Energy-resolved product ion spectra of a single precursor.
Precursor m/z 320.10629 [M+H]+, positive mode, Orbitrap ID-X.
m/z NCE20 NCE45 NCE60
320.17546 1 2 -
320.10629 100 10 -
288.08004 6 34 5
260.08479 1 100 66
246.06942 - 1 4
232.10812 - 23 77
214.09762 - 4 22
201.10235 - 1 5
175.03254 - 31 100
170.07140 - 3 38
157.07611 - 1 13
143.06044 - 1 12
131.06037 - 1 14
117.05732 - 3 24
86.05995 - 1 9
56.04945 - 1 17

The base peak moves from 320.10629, C15H18N3O3S+, at the lowest energy to 175.03254, C9H7N2S+, at the highest.
Can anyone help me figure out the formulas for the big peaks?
288.08004 C14H14N3O2S+, 260.08479 C13H14N3OS+, 214.09762 C12H12N3O+, 175.03254 C9H7N2S+, 170.07140 C10H8N3+, 131.06037 C8H7N2+, 56.04945 C3H6N+
Deduce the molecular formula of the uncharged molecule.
C15H17N3O3S
Report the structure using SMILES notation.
COC(=O)CSc1nc(N2CCOCC2)c2ccccc2n1
